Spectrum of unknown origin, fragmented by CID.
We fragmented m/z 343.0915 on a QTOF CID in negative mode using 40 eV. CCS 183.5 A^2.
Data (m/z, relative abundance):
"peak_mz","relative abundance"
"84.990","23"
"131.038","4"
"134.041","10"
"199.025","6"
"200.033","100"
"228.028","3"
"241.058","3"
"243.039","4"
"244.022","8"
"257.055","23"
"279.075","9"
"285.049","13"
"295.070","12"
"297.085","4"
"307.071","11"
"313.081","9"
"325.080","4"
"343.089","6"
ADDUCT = [M-H]-
FORMULA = C15H15F3N2O4
SMILES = O=C(c1cc2ccc(OC(F)(F)F)cc2[nH]1)N1CC(O)CC1CO
